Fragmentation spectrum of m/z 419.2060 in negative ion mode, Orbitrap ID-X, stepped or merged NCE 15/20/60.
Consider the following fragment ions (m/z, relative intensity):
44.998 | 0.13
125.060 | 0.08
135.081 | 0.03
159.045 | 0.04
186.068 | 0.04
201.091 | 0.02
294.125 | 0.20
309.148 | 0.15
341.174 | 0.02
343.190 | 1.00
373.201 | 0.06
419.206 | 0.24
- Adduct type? [M+HCOO]-
- Which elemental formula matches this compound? C22H30O5
- Which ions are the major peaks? 373.201 C22H29O5-, 343.190 C21H27O4-, 309.148 C20H21O3-, 294.125 C19H18O3-, 186.068 C12H10O2-, 159.045 C10H7O2-, 135.081 C9H11O-, 125.060 C7H9O2-
- Precursor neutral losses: CH2O2 (formic acid from the adduct) to 373.201
- Which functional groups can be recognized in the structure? ketone; alcohol; steroid-type tetracycle
- Molecular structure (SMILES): CC1CC2C(C(O)CC3(C)C2CCC3(O)C(=O)CO)C2(C)C=CC(=O)C=C12
- Which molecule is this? methylprednisolone
